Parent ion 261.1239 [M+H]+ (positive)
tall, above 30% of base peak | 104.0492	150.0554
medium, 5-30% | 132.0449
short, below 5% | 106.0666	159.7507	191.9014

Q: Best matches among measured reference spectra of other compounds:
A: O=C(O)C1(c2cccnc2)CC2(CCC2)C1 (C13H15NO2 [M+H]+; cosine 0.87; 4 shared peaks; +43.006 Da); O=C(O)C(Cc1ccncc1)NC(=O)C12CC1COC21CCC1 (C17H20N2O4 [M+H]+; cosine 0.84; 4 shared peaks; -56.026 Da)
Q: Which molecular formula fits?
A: C14H16N2O3
Q: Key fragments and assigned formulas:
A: 150.0554 C8H8NO2+, 132.0449 C8H6NO+, 106.0666 C7H8N+, 104.0492 C7H6N+
Q: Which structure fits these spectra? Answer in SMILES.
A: O=C(NC(Cc1ccncc1)C(=O)O)C1CC=CC1
Q: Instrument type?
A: Bruker timsTOF Pro 2
Q: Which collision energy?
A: stepped 20/40/60 eV
Q: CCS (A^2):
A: 187.4
